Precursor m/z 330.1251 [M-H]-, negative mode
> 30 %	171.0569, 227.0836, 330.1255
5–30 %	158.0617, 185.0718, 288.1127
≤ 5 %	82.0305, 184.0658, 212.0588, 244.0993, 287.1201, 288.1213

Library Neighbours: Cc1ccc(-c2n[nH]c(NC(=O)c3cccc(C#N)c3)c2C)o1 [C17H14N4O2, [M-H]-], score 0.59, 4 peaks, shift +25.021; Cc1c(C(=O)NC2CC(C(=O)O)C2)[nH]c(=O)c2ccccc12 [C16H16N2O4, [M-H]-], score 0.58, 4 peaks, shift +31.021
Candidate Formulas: C20H17N3O2 (+0.9 ppm), C10H26N3O5PS (-2.1 ppm), C11H24F2N3O2PS (+8.7 ppm), C17H21N3O2S (-9.3 ppm), C8H23FN7O2PS (-9.6 ppm); 54 CHNOPSFCl formulas within 10 ppm
Formula: C20H17N3O2
Precursor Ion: C20H16N3O2-
Fragments: 288.1127 C18H14N3O-, 185.0718 C11H9N2O-, 184.0658 C11H8N2O-, 171.0569 C10H7N2O-, 158.0617 C10H8NO-
Rdbe: 14
Smiles: Cc1onc(-c2ccccc2)c1C(=O)Nc1ccc2[nH]c(C)cc2c1
Instrument: Bruker timsTOF Pro 2
Collision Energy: 20 eV
Ccs: 178.5
